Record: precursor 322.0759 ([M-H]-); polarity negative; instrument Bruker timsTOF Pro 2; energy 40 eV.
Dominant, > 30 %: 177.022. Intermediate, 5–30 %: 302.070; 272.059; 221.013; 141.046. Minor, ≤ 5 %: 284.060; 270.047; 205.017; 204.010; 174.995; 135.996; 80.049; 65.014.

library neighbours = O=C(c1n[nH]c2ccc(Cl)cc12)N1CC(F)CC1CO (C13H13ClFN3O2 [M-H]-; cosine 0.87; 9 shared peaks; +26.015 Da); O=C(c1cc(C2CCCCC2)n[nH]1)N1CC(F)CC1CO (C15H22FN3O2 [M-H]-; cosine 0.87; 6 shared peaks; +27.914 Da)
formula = C15H15ClFN3O2
fragments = 302.070 C15H13ClN3O2-, 272.059 C14H11ClN3O-, 205.017 C10H6ClN2O-, 177.022 C9H6ClN2-, 141.046 C9H5N2-
neutral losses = FH (hydrogen fluoride) to 302.070
smiles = O=C(c1cc(-c2ccccc2Cl)[nH]n1)N1CC(F)CC1CO
